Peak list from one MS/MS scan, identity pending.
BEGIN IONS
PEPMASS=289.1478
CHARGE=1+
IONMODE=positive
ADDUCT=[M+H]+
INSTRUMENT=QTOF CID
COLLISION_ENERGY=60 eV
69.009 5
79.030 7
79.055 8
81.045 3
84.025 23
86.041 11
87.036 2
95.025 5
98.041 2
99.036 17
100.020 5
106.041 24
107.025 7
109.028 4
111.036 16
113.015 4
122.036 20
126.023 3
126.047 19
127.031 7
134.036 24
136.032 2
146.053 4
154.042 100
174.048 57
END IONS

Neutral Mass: 288.1398
Fragments: 174.048 C6H6F2N3O+; 109.028 C6H5O2+; 106.041 C5H4N3+; 95.025 C4H3N2O+; 69.009 C2HN2O+
Formula: C12H18F2N4O2
Rdbe: 5
Groups: alcohol, urea, pyrazole
Smiles: CC(C)(O)C1CN(C(=O)Nc2ccn(CC(F)F)n2)C1
